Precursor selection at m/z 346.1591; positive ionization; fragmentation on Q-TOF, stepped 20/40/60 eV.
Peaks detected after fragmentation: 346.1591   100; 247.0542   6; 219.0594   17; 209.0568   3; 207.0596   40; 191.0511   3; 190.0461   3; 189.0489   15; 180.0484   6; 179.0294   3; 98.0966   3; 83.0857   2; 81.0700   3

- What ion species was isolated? [M+H]+
- Formula: C18H23N3O2S
- Can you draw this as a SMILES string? O=C(COc1ncnc2sc3c(c12)CCCC3)NC1CCCCC1
